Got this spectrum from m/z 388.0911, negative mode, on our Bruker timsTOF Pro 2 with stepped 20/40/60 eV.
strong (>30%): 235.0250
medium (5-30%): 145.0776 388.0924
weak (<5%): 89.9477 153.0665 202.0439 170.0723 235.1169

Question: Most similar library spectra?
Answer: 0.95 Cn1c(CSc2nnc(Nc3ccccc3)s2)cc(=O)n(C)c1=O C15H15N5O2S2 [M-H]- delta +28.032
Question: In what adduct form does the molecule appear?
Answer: [M-H]-
Question: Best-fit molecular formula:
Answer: C17H19N5O2S2
Question: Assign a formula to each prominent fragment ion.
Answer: 153.0665 C7H9N2O2-
Question: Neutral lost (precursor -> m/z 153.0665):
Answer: C10H9N3S2
Question: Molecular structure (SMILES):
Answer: Cc1cccc(Nc2nnc(SCc3cc(=O)n(C)c(=O)n3C)s2)c1C
